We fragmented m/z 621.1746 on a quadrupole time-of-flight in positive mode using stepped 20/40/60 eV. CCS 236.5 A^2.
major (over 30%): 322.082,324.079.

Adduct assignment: [2M+Na]+
How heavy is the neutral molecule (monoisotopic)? 299.0924
Composition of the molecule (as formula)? C14H18ClNO4
